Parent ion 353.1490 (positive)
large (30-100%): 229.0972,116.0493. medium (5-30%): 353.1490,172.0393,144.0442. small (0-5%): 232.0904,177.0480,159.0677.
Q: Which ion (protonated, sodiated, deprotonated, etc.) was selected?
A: [M+H]+
Q: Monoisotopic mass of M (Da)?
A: 352.1423
Q: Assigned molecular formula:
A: C20H20N2O4
Q: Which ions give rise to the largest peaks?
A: 229.0972 C13H13N2O2+, 172.0393 C10H6NO2+, 159.0677 C10H9NO+, 144.0442 C9H6NO+, 116.0493 C8H6N+
Q: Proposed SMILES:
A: COc1ccccc1OCCN(C)C(=O)c1cc(=O)[nH]c2ccccc12
Q: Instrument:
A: Orbitrap ID-X
Q: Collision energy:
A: merged NCE 20/30/60
